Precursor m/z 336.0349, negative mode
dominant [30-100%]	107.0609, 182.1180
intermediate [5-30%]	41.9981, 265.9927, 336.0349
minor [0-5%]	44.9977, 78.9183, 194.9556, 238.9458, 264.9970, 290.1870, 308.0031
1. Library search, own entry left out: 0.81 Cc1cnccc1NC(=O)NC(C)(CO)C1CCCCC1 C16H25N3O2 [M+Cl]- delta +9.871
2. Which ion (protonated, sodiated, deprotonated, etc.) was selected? [M-H]-
3. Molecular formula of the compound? C14H16BrN3O2
4. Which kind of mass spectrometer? Orbitrap ID-X
5. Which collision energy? NCE 30
